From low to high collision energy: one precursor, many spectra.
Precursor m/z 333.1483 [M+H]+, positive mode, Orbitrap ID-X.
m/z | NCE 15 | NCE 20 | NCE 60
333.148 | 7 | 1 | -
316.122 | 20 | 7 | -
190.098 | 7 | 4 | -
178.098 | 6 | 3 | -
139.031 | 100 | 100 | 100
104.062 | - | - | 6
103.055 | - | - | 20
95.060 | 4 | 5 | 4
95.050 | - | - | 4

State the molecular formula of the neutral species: C17H21ClN4O. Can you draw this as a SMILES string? Cc1cc(Cl)ccc1CNC1CCC(=O)NC1c1ccnn1C.
